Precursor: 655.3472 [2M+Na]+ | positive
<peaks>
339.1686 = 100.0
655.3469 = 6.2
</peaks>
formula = C18H24N2O3
fragments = 339.1686 C18H24N2NaO3+
rdbe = 8
instrument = Bruker timsTOF Pro 2
collision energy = 20 eV
ccs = 238.0
